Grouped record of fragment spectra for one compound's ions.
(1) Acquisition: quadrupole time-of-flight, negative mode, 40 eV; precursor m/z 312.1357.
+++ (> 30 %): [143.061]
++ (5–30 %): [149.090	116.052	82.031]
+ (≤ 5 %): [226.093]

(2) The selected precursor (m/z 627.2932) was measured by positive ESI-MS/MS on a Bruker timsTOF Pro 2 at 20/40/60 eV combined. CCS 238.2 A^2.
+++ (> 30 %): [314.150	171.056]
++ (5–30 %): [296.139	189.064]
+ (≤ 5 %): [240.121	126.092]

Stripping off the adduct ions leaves 313.1430 from 312.1357 as [M-H]-, 313.1430 from 627.2932 as [2M+H]+.
formula: C17H19N3O3
fragments: from the [2M+H]+ precursor, 314.150 C17H20N3O3+, 296.139 C17H18N3O2+, 171.056 C10H7N2O+
smiles: O=C(c1ccc(-n2cccn2)cc1)N(CC(C)C(=O)O)C1CC1
